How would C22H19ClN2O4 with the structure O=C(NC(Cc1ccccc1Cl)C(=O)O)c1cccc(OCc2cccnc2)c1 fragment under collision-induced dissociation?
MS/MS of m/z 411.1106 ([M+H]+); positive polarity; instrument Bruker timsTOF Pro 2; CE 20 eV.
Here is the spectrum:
* 154.042 -> 30 [C8H9ClN+]
* 212.071 -> 1000 [C13H10NO2+]
* 230.082 -> 154
* 365.106 -> 157 [C21H18ClN2O2+]
* 411.111 -> 979 [C22H20ClN2O4+]
Ion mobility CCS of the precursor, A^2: 187.8
